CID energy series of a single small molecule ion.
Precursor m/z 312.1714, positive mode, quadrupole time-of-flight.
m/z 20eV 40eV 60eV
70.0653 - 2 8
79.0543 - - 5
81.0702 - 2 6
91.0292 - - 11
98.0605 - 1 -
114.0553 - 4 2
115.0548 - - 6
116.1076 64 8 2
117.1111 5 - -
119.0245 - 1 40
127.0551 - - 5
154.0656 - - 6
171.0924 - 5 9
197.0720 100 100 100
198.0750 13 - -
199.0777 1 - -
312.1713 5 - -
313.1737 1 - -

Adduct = [M+H]+
Fragments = 197.0720 C12H9N2O+; 119.0245 C6H3N2O+; 116.1076 C6H14NO+; 91.0292 C5H3N2+
Formula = C18H21N3O2
Smiles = C1CCN(C(=O)Nc2ccnc(-c3ccccc3)c2)C1CCO
